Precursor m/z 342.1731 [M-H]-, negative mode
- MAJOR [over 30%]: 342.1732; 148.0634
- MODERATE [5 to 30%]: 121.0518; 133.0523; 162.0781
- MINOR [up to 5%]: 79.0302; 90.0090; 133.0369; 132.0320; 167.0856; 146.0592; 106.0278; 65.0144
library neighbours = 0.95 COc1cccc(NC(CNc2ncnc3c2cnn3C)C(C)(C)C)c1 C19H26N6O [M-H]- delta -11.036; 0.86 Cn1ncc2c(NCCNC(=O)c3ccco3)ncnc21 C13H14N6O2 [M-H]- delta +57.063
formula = C21H21N5
precursor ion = C21H20N5-
fragments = 148.0634 C6H6N5-; 133.0523 C6H5N4-; 121.0518 C5H5N4-
smiles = Cn1ncc2c(NCCC(c3ccccc3)c3ccccc3)ncnc21
instrument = Bruker timsTOF Pro 2
collision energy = 20/40/60 eV combined
ccs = 191.1
